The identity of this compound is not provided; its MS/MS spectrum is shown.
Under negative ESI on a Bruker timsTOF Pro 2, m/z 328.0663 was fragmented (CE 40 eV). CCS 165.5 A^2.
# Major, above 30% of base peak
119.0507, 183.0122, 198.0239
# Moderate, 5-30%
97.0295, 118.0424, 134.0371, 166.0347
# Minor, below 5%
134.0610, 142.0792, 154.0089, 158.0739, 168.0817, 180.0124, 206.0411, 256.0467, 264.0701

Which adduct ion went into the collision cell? [M-H]-. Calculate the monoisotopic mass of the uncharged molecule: 329.0733. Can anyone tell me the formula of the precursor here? C14H15FNO5S-. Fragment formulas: 198.0239 C5H9FNO4S-; 183.0122 C8H7O3S-; 166.0347 C5H9FNO2S-; 119.0507 C8H7O-; 118.0424 C8H6O-; 97.0295 C5H5O2-. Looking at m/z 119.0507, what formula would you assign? C8H7O-. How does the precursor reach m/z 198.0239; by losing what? C9H6O. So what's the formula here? C14H16FNO5S. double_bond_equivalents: 7. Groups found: carboxylic acid; sulfonamide; benzene ring; pyrrolidine. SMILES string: C1CC(C(F)C(=O)O)CN1S(=O)(=O)c1cccc2c1OCC2.
